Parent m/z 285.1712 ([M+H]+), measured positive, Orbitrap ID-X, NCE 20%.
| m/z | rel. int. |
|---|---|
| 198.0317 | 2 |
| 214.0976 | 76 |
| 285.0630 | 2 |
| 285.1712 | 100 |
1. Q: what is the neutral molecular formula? C16H20N4O
2. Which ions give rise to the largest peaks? 214.0976 C12H12N3O+
3. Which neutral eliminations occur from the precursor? C4H9N (pyrrolidine) to 214.0976
4. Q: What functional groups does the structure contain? urea, benzene ring, pyrrolidine, imidazole
5. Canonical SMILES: CC(NC(=O)N1CCCC1)c1ccc(-n2ccnc2)cc1
